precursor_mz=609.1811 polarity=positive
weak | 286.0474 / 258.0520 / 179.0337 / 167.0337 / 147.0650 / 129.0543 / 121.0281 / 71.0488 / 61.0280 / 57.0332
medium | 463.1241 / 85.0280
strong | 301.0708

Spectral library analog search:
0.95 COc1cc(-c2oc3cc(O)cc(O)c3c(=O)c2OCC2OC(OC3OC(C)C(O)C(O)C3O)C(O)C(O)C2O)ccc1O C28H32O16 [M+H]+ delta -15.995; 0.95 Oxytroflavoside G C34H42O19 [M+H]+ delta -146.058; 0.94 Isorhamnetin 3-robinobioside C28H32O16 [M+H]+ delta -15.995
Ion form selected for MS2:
[M+H]+
What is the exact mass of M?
608.1741
Which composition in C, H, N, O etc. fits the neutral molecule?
C28H32O15
NEUTRAL_LOSSES:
C6H10O4 (an anhydro-deoxyhexose) to 463.1241
To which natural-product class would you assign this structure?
Shikimates and Phenylpropanoids; Flavonoids; Flavonols
Assigned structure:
c12cc(OC3OC(C)C(O)C(O)C3O)cc(O)c1c(=O)c(OC1OC(CO)C(O)C(O)C1O)c(-c1ccc(OC)cc1)o2
Instrument:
Orbitrap ID-X
Energy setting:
NCE 15/20/60 merged
